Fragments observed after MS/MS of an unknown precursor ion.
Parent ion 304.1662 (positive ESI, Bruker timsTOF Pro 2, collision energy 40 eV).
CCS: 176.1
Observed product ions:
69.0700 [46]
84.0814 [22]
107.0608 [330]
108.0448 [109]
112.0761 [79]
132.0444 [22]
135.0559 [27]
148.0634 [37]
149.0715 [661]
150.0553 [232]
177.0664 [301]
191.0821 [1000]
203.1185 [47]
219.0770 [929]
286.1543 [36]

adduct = [M+H]+
formula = C16H21N3O3
smiles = CC(=O)Nc1cc(NC(C)=O)cc(C(=O)N2CCCCC2)c1
name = N-[3-acetamido-5-(piperidine-1-carbonyl)phenyl]acetamide
